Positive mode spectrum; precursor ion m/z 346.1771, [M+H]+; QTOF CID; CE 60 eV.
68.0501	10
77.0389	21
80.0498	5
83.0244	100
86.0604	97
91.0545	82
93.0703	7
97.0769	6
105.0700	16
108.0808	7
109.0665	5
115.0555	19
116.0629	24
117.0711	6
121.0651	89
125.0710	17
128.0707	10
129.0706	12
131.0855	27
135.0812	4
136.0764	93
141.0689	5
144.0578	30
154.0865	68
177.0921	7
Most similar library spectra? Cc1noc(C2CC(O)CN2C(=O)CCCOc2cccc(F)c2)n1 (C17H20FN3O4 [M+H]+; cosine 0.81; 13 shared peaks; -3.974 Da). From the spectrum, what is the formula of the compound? C18H23N3O4. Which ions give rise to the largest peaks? 154.0865 C8H12NO2+, 144.0578 C8H6N3+, 136.0764 C8H10NO+, 131.0855 C10H11+, 121.0651 C8H9O+, 91.0545 C7H7+, 86.0604 C4H8NO+, 83.0244 C3H3N2O+. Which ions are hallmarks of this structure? 77.0389 = phenyl. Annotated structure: Cc1noc(C2CC(O)CN2C(=O)CCCOc2ccccc2C)n1.
